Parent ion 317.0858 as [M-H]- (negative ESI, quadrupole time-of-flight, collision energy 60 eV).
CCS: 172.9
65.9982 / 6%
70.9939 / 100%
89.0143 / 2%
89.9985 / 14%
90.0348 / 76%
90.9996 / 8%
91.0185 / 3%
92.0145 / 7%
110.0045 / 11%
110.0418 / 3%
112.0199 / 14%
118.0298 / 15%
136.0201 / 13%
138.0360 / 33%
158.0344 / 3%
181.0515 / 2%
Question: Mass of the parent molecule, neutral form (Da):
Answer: 318.0928
Question: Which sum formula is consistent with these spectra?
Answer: C15H12F2N4O2
Question: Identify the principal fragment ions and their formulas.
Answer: 138.0360 C7H5FNO-, 136.0201 C7H3FNO-, 118.0298 C7H4NO-, 112.0199 C5H3FNO-, 110.0045 C5HFNO-, 90.0348 C6H4N-
Question: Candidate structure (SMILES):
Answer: c1cnc2cccc(NC(=O)c3oc(C4CC4)nc3C(F)F)n12
